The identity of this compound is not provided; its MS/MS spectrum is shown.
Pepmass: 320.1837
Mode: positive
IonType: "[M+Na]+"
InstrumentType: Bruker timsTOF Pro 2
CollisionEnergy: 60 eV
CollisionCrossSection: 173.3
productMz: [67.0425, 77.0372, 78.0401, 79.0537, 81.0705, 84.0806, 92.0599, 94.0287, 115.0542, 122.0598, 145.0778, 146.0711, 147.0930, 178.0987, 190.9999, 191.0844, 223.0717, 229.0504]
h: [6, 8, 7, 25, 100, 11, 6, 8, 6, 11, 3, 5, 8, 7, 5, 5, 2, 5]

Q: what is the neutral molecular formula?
C16H27NO4
Top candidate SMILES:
CCC(=O)N1CCCCC1C(=O)OC1CCCC(OC)C1
